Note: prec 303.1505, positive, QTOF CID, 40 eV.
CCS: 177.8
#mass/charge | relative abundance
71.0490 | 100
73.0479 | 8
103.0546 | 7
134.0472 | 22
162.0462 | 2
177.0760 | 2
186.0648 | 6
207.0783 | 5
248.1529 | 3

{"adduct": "[M+Na]+", "formula": "C15H24N2OS", "smiles": "CC(C)(C)c1csc(CCNC(=O)C2CCCC2)n1", "name": "N-[2-(4-tert-butyl-1,3-thiazol-2-yl)ethyl]cyclopentanecarboxamide"}
